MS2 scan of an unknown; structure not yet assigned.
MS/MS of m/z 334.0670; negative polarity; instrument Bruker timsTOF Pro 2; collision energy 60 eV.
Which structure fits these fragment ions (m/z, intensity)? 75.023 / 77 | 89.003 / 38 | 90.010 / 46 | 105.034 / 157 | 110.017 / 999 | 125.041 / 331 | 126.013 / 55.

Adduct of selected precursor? [M-H]-. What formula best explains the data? C15H14FN3O3S. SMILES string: CNc1ccc(C#N)cc1NS(=O)(=O)c1ccc(OC)c(F)c1.
